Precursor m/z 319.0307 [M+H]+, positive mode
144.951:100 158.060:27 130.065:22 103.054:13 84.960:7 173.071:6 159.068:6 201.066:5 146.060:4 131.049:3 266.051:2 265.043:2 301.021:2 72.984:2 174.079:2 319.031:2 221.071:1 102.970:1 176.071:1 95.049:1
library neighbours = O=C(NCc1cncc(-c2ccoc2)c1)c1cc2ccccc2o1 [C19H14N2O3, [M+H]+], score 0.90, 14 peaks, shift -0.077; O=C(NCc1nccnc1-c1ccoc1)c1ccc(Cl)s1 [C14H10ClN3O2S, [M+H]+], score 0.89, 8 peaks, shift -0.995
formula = C15H11ClN2O2S
fragments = 158.060 C10H8NO+, 144.951 C5H2ClOS+, 130.065 C9H8N+
rdbe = 11
groups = amide, pyridine, furan, thiophene, aryl chloride
smiles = O=C(NCc1cncc(-c2ccoc2)c1)c1ccc(Cl)s1
instrument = Orbitrap ID-X
collision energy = NCE 60
